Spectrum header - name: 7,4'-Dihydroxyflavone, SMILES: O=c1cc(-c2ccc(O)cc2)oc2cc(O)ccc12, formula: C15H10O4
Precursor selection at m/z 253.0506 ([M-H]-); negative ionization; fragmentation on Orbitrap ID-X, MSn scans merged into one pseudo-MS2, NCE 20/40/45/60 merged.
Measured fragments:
41.0030 0.049; 65.0031 0.037; 89.0395 0.050;
91.0187 0.163; 117.0344 1.000; 133.0292 0.083;
135.0086 0.211; 153.0190 0.032; 253.0496 0.840
